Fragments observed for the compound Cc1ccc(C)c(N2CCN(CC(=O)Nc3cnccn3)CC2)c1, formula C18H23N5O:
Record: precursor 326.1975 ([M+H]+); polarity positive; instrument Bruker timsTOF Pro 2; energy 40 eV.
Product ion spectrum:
70.0660 [9],
96.0560 [2],
97.0767 [2],
105.0704 [2],
108.0563 [8],
131.0736 [4],
132.0815 [17],
136.0514 [17],
144.0813 [8],
145.0894 [21],
148.1131 [6],
158.0968 [2],
160.1130 [100],
172.1125 [2],
173.1087 [3],
175.1239 [3],
187.1229 [4],
188.1315 [62],
202.1468 [2],
203.1548 [54]
CCS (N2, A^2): 185.4
